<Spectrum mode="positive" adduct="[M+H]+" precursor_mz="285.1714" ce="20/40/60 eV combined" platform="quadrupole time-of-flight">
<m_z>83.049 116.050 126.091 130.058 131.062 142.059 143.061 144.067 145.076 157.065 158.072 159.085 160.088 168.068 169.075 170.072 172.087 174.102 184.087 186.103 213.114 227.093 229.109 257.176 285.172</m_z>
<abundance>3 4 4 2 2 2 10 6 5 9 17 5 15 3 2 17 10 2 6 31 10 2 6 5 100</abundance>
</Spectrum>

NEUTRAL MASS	284.1637
PRECURSOR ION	C16H21N4O+
FRAGMENTS	186.103 C11H12N3+; 170.072 C10H8N3+; 158.072 C9H8N3+
FORMULA	C16H20N4O
RDBE	9
GROUPS	lactam; aniline nitrogen; benzene ring; piperazine; pyrimidine
SMILES	CCCC1C(=O)NCCN1c1ncnc2cccc(C)c12
